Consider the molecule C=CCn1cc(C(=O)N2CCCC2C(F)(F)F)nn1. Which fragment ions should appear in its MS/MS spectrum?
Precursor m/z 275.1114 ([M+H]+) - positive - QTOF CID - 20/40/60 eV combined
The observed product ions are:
ProductMz: 68.049,77.019,80.049,82.065,100.056,103.036,108.045,110.060,123.042,128.051,136.051,138.053,152.069,164.069,166.048,178.084,192.063,205.095,247.106,275.111
Abundance: 60,82,317,366,61,140,333,999,104,82,393,147,103,191,242,74,126,84,429,212
CCS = 154.6
